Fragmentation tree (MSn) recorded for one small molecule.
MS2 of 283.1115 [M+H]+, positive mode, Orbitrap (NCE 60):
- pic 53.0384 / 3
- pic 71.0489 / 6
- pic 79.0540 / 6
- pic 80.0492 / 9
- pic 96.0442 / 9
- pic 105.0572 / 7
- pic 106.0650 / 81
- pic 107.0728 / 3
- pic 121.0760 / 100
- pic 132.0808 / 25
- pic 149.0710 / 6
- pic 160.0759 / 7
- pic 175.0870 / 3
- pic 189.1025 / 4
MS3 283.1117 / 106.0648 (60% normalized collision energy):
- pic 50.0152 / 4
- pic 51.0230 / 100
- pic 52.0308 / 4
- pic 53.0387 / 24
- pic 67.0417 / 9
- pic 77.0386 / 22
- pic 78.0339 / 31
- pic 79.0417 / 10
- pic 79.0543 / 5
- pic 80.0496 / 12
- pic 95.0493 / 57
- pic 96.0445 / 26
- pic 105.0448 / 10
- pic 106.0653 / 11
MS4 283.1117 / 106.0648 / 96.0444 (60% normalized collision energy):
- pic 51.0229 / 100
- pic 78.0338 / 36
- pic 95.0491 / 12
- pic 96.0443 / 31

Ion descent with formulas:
C13H19N2O3S+, minus C6H11NO3S gives C7H8N+
Composition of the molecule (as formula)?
C13H18N2O3S
Identify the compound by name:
1-methanesulfonyl-N-[1-(pyridin-3-yl)ethyl]cyclobutane-1-carboxamide
Any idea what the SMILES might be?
CC(NC(=O)C1(S(C)(=O)=O)CCC1)c1cccnc1
